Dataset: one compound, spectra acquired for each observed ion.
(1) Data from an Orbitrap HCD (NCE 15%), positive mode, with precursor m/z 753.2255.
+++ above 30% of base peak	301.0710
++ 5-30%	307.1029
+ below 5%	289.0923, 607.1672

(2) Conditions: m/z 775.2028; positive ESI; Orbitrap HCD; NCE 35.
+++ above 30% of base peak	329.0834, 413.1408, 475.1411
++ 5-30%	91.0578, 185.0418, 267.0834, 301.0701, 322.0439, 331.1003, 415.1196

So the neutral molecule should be 752.2182 from 753.2255 as [M+H]+; 752.2136 from 775.2028 as [M+Na]+.
- Molecular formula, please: C34H40O19
- Formula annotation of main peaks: from the [M+Na]+ precursor, 475.1411 C18H28NaO13+, 413.1408 C17H26NaO10+, 329.0834 C12H18NaO9+, 322.0439 C16H11NaO6+, 301.0701 C16H13O6+
- Top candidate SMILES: COc1cc(O)c2c(=O)c(OC3OC(COC(=O)CC(C)(O)CC(=O)O)C(OC4OC(C)C(O)C(O)C4O)C(O)C3O)c(-c3ccc(O)cc3)oc2c1
